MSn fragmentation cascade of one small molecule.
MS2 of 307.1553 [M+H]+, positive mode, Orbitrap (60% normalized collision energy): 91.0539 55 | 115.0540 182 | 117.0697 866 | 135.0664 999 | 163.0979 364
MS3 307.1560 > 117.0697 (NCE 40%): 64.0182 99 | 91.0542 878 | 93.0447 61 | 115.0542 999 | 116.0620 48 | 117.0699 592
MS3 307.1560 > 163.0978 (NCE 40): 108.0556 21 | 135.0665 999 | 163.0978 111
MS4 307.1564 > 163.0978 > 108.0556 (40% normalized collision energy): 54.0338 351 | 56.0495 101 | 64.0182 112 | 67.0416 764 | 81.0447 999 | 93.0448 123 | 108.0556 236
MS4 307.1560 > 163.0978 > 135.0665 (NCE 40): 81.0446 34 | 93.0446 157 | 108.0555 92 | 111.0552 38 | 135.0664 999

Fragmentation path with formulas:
C18H19N4O+ -(C9H10N4O)-> C9H9+
C18H19N4O+ -(C10H8O)-> C8H11N4+ -(C3H5N)-> C5H6N3+
C18H19N4O+ -(C10H8O)-> C8H11N4+ -(C2H4)-> C6H7N4+
What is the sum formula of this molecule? C18H18N4O. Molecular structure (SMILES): CCn1c(NC(=O)C2Cc3ccccc3C2)nc2cccnc21.
